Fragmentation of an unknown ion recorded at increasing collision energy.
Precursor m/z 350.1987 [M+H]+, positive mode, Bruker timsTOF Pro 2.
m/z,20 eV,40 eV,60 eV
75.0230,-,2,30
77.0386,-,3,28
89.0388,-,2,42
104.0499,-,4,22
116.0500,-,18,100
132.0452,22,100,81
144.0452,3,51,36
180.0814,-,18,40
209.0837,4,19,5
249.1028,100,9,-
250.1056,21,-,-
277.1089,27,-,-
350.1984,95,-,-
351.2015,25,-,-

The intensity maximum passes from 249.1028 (C16H13N2O+) at low energy to 116.0500 (C8H6N+) at high energy.
{"fragments": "277.1089 C16H13N4O+, 249.1028 C16H13N2O+, 180.0814 C13H10N+, 132.0452 C8H6NO+, 116.0500 C8H6N+, 104.0499 C7H6N+, 89.0388 C7H5+, 77.0386 C6H5+", "formula": "C20H23N5O", "smiles": "CCN(CC)Cc1ccccc1NC(=O)c1cccc(-n2ccnn2)c1"}
